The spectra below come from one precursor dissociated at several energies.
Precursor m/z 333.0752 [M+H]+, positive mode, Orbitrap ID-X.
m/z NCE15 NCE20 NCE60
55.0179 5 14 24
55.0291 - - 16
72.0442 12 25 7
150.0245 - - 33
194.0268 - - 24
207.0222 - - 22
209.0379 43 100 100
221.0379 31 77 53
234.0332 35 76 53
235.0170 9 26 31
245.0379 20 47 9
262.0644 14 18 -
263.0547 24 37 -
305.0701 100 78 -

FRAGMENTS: 245.0379 C12H9N2O2S+; 235.0170 C10H7N2O3S+; 221.0379 C10H9N2O2S+; 209.0379 C9H9N2O2S+; 207.0222 C9H7N2O2S+; 194.0268 C9H8NO2S+; 150.0245 C7H6N2S+; 72.0442 C3H6NO+
FORMULA: C13H12N6O3S
SMILES: COC(=O)c1ccc2nc(NC(=O)CCn3cnnn3)sc2c1
